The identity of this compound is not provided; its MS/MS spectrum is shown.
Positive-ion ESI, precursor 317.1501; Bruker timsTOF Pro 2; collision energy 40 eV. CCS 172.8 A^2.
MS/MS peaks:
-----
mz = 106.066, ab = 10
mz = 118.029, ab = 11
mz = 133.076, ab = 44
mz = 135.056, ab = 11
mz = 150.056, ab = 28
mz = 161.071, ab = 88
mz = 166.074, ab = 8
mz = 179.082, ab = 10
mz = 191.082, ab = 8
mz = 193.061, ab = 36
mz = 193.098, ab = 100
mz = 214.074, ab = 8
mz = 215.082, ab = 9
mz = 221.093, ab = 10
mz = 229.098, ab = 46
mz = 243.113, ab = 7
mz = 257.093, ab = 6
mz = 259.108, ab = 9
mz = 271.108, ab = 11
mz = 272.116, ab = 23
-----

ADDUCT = [M+H]+
FORMULA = C17H20N2O4
GROUPS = ester; methoxy; aniline nitrogen; pyridine; morpholine; furan
NAME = methyl 2-methyl-6-[2-(5-methylfuran-2-yl)morpholin-4-yl]pyridine-3-carboxylate
SMILES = c1(N2CCOC(c3ccc(C)o3)C2)ccc(C(=O)OC)c(C)n1
